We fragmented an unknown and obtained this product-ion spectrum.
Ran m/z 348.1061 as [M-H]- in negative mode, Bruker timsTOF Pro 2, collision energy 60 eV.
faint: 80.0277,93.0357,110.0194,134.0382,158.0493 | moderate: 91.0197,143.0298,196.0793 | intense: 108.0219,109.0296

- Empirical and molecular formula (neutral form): C18H17F2NO4
- Top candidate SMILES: CC1Oc2ccccc2OC1C(=O)NCc1ccc(OC(F)F)cc1
